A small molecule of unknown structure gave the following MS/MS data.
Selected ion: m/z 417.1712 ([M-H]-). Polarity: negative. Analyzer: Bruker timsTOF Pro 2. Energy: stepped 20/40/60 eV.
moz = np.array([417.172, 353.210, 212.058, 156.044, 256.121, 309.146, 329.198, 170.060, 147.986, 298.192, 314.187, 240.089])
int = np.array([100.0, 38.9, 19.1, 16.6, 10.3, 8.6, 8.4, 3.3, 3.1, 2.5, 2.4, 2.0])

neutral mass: 418.1787
precursor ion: C19H25N6O3S-
fragments: 353.210 C19H25N6O-, 309.146 C16H17N6O-, 256.121 C13H14N5O-
neutral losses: O2S (sulfur dioxide) to 353.210
formula: C19H26N6O3S
rdbe: 10
groups: amide, tertiary amine, sulfonamide, benzene ring, piperidine
smiles: CC(C)CN(C(=O)c1ccc2c(c1)S(=O)(=O)Nc1ncnn1-2)C1CCN(C)CC1
